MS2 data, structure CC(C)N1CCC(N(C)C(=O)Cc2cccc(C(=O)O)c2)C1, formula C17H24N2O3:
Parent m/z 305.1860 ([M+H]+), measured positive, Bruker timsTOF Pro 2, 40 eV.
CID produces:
m/z, I(rel), ion
70.066, 32, C4H8N+
101.108, 32, C5H13N2+
112.113, 34, C7H14N+
135.045, 100, C8H7O2+
143.155, 26, C8H19N2+
263.140, 8, C14H19N2O3+
305.187, 18, C17H25N2O3+
Ion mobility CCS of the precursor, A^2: 169.3
